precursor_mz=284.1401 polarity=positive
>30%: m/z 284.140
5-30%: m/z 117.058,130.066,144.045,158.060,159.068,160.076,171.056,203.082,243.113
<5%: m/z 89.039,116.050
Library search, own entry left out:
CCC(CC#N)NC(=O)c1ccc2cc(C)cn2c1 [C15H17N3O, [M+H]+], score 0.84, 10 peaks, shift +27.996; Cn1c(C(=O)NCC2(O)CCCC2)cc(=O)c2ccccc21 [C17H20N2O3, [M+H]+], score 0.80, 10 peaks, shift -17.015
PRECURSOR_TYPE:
[M+H]+
Deduce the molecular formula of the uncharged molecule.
C16H17N3O2
Can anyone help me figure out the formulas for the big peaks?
243.113 C14H15N2O2+; 203.082 C11H11N2O2+; 171.056 C10H7N2O+; 160.076 C10H10NO+; 159.068 C10H9NO+; 158.060 C10H8NO+; 144.045 C9H6NO+; 130.066 C9H8N+
Please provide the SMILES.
CCC(CC#N)NC(=O)c1cc(=O)c2ccccc2n1C
Instrument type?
Bruker timsTOF Pro 2
Energy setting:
20/40/60 eV combined
CCS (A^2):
166.5
